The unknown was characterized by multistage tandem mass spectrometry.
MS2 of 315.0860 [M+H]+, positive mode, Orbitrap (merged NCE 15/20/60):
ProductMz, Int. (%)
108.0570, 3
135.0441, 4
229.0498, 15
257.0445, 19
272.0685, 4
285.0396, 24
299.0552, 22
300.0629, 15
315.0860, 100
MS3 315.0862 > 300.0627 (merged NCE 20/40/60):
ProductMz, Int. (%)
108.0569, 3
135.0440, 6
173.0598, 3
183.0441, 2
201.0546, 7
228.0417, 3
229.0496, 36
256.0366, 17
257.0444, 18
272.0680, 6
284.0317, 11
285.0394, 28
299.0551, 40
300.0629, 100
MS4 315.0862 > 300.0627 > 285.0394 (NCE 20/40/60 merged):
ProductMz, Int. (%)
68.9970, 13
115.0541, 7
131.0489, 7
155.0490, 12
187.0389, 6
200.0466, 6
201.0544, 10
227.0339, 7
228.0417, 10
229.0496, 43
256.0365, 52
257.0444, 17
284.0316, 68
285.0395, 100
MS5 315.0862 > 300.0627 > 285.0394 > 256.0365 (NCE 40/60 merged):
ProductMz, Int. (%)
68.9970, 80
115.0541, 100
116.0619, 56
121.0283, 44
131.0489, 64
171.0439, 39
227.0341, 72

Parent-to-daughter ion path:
C17H15O6+ -(CH3)-> C16H12O6+ -(CH3)-> C15H9O6+ -(CHO)-> C14H8O5+
FORMULA	C17H14O6
CLASS	Flavonoids
SMILES	COc1ccc(-c2oc3cc(O)cc(O)c3c(=O)c2OC)cc1
NAME	Ermanin
REPORTED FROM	Tanacetum microphyllum, Agnorhiza bolanderi, Zingiber zerumbet and others
